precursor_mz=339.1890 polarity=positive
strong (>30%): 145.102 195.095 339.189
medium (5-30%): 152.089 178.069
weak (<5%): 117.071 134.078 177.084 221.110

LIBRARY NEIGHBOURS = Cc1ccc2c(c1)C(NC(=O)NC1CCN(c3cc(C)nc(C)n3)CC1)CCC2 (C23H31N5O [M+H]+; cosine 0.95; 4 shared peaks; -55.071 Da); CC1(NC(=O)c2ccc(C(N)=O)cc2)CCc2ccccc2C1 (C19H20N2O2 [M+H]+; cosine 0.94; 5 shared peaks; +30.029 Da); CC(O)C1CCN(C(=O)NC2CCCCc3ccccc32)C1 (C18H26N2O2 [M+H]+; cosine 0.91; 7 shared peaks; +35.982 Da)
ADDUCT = [M+H]+
CANDIDATE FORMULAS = C18H24F2N2O2 (+3.4 ppm), C16H32FO2PS (-8.1 ppm), C23H24F2 (-8.5 ppm); 33 CHNOPSFCl formulas within 10 ppm
FORMULA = C18H24F2N2O2
FRAGMENTS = 195.095 C7H13F2N2O2+; 178.069 C7H10F2NO2+; 152.089 C6H12F2NO+
GROUPS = alcohol; urea; benzene ring; piperidine
SMILES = O=C(NC(C)c1cccc(C2CC2)c1)N1CCC(O)(C(F)F)CC1
NAME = N-[1-(3-cyclopropylphenyl)ethyl]-4-(difluoromethyl)-4-hydroxypiperidine-1-carboxamide
INSTRUMENT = Bruker timsTOF Pro 2
COLLISION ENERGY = 20 eV
CCS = 183.9
